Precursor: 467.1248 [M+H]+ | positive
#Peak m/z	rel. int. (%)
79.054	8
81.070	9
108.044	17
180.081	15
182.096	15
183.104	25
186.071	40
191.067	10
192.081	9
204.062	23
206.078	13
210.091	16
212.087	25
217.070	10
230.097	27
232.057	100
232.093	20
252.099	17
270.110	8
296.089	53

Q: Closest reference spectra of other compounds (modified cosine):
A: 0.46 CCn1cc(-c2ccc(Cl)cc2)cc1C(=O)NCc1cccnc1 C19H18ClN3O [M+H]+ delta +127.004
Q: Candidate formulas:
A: C22H21F3N2O4S (+0.2 ppm), C17H33ClFO5PS2 (-0.9 ppm), C14H21Cl2F5N8 (-2.4 ppm), C20H26F3O5PS (-3.3 ppm), C21H26ClF3O4S (-3.7 ppm); 192 CHNOPSFCl formulas within 5 ppm
Q: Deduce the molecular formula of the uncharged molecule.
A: C22H21F3N2O4S
Q: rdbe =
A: 12
Q: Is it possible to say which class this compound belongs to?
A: Benzenoids > Benzene and substituted derivatives > Anilides
Q: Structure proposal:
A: Cc1c(C(=O)Nc2ccc(S(C)(=O)=O)cc2)cn(CCO)c1-c1ccccc1C(F)(F)F
Q: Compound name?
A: Esaxerenone
Q: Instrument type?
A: Orbitrap ID-X
Q: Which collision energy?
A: NCE 60
